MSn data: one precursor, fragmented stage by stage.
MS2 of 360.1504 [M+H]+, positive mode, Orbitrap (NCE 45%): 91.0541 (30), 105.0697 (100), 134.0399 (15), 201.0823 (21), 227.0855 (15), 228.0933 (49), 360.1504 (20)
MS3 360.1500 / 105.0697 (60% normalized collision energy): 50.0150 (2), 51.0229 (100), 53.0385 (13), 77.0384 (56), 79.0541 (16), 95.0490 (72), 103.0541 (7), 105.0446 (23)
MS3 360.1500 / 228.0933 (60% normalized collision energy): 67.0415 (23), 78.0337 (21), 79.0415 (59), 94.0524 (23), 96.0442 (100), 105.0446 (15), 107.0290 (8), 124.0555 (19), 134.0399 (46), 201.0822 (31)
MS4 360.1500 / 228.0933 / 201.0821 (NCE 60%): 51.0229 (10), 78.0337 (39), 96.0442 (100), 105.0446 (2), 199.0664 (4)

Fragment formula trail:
C22H19FN3O+, minus C14H10FN3O gives C8H9+
C22H19FN3O+, minus C9H8O gives C13H11FN3+, minus CHN gives C12H10FN2+
- Which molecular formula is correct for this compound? C22H18FN3O
- Deduced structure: O=C(CCc1ccccc1)Nc1c(-c2ccc(F)cc2)nc2ccccn12
